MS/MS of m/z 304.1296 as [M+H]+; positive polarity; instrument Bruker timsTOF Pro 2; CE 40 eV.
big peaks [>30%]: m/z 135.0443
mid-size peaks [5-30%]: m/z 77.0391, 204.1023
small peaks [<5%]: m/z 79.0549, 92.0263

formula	C15H17N3O4
smiles	C1OCC(NC(=O)c2ccccc2OC)C1Oc1cn[nH]c1
